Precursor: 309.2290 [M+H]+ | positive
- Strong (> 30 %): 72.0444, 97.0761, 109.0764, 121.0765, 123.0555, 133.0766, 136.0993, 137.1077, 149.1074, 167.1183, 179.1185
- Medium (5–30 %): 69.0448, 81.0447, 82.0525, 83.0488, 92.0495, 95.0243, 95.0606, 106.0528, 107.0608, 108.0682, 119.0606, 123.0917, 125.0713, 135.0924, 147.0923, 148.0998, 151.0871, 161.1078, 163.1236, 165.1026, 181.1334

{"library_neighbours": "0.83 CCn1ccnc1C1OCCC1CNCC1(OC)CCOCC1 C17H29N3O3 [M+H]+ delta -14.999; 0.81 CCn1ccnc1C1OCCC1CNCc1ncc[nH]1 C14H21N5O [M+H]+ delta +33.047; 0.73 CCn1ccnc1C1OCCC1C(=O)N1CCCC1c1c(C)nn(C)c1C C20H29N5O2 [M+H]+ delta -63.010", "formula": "C16H28N4O2", "fragments": "179.1185 C10H15N2O+; 167.1183 C9H15N2O+; 149.1074 C9H13N2+; 137.1077 C8H13N2+; 121.0765 C7H9N2+", "groups": "amide, secondary amine, imidazole", "smiles": "CCn1ccnc1C1OCCC1CNC(C)CC(=O)N(C)C", "instrument": "Bruker timsTOF Pro 2", "collision_energy": "60 eV", "ccs": "176.5"}
